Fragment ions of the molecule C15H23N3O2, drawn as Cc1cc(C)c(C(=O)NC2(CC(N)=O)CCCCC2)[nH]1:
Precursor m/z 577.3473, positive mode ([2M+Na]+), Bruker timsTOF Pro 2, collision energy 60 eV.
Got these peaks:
>30%: 179.116 [C8H16N2NaO+] 300.168 [C15H23N3NaO2+]
5-30%: 205.095 [C9H14N2NaO2+]
